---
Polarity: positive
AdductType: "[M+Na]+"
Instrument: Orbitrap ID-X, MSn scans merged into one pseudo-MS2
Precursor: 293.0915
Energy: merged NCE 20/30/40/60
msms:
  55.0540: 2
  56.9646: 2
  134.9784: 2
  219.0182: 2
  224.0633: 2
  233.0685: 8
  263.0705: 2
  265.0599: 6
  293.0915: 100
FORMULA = C13H19O4P
FRAGMENTS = 265.0599 C11H15NaO4P+
SMILES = CCOP(=O)(OCC)C(C)C(=O)c1ccccc1
